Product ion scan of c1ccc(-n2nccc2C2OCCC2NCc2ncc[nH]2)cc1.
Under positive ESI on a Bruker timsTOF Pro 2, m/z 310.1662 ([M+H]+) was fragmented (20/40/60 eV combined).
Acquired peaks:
strong (>30%): 81.0461 [C4H5N2+] 157.0771 [C10H9N2+] 168.0806 [C12H10N+] 200.1191 [C12H14N3+] 212.1190 [C13H14N3+] 230.1297 [C13H16N3O+] 310.1674 [C17H20N5O+]
Collision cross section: 169.4
